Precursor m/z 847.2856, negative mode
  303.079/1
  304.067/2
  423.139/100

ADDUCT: [2M-H]-
NEUTRAL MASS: 424.1457
FORMULA: C23H24N2O4S
GROUPS: amide, methoxy, sulfonamide, benzene ring
SMILES: COc1ccccc1CCNC(=O)c1cccc(S(=O)(=O)NCc2ccccc2)c1
INSTRUMENT: Bruker timsTOF Pro 2
COLLISION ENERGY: 40 eV
CCS: 273.5
